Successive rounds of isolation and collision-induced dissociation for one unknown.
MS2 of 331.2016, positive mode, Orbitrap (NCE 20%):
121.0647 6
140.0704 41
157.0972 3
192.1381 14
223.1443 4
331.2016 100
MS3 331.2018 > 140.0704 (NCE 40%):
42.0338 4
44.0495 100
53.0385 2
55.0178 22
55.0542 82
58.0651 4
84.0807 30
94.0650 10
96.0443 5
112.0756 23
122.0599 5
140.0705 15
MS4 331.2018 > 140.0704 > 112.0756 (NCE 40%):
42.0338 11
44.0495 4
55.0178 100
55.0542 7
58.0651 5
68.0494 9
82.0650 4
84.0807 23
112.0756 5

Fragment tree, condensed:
C19H27N2O3+ -(C12H17NO)-> C7H10NO2+ -(CO)-> C6H10NO+
ADDUCT	[M+H]+
FORMULA	C19H26N2O3
SMILES	COc1ccccc1CC1CCCN1C(=O)C1CCN(C)C(=O)C1
